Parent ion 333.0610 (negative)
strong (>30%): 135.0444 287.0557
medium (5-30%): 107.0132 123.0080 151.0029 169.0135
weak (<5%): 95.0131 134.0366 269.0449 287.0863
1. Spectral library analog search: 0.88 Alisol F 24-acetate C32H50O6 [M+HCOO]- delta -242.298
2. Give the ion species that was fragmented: [M+HCOO]-
3. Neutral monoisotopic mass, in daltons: 288.0634
4. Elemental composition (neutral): C15H12O6
5. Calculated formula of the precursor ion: C16H13O8-
6. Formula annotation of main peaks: 287.0557 C15H11O6-, 269.0449 C15H9O5-, 151.0029 C7H3O4-, 135.0444 C8H7O2-, 123.0080 C6H3O3-, 107.0132 C6H3O2-
7. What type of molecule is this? Phenylpropanoids and polyketides / Flavonoids
8. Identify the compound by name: Isookanin
9. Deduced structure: O=C1CC(c2ccc(O)c(O)c2)Oc2c1ccc(O)c2O
10. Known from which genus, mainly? Acacia
11. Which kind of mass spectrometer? Orbitrap ID-X
12. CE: stepped or merged NCE 15/20/60
